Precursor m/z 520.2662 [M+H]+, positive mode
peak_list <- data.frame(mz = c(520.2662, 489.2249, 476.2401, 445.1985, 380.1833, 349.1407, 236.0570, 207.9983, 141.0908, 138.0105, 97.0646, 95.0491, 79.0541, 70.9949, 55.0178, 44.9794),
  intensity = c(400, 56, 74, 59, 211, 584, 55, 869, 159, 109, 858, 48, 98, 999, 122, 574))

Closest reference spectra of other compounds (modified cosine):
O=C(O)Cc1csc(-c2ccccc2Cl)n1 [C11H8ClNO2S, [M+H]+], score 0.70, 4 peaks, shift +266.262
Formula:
C27H33N7O4
Any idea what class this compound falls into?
Benzenoids > Benzene and substituted derivatives > N-phenylureas
functional_groups:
urea; benzene ring; morpholine; pyrazole; pyrimidine
Suggested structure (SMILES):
CNC(=O)Nc1ccc(-c2nc(N3CC4CCC(C3)O4)c3cnn(C4CCC5(CC4)OCCO5)c3n2)cc1
Which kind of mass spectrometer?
Orbitrap ID-X, MSn scans merged into one pseudo-MS2
Which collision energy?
merged NCE 20/40/45/60
